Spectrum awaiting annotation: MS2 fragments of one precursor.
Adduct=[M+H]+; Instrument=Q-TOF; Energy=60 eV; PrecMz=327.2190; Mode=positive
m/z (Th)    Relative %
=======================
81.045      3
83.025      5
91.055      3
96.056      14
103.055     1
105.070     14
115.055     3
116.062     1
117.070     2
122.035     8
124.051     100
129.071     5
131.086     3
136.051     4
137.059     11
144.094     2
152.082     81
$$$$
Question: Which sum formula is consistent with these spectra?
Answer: C19H26N4O
Question: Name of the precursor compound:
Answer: N-(3-ethyl-1-methyl-1H-pyrazol-5-yl)-4-(2-methylphenyl)piperidine-1-carboxamide
Question: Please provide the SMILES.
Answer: CCc1cc(NC(=O)N2CCC(c3ccccc3C)CC2)n(C)n1
